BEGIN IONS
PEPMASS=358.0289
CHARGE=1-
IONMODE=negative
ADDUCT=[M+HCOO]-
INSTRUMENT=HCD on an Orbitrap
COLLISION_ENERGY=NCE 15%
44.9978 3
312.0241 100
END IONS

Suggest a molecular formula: C13H16BrNO3
What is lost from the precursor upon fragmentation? CH2O2 (formic acid from the adduct) to 312.0241
Structure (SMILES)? O=C(NCC1(O)CCOCC1)c1cccc(Br)c1
